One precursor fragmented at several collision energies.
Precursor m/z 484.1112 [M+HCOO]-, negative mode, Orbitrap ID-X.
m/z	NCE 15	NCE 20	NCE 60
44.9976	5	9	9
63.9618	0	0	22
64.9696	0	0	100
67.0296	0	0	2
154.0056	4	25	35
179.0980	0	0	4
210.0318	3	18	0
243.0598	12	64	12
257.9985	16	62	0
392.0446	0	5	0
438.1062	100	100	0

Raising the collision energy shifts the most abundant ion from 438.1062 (C20H22ClFN3O3S-) to 64.9696 (HO2S-).
Major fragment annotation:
438.1062 C20H22ClFN3O3S-; 64.9696 HO2S-; 63.9618 O2S-
Empirical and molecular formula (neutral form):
C20H23ClFN3O3S
SMILES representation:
O=C(NCCCS(=O)(=O)N1CCN(c2ccc(F)cc2)CC1)c1ccc(Cl)cc1
